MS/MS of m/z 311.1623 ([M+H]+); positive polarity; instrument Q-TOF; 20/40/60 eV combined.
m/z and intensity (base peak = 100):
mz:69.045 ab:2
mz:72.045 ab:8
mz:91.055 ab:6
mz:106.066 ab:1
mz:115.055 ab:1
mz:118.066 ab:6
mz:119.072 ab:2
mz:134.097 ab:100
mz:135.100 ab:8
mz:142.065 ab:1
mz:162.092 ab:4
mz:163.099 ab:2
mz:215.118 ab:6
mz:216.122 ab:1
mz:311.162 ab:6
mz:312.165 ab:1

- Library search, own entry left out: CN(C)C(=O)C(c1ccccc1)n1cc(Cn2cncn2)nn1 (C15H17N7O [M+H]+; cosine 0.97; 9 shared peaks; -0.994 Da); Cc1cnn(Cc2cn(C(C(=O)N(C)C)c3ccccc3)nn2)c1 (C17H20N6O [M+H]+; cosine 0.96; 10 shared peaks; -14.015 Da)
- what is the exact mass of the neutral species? 310.1542
- What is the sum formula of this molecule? C16H18N6O
- Anyone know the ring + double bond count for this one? 11
- Propose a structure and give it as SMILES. CN(C)C(=O)C(c1ccccc1)n1cc(Cn2ccnc2)nn1
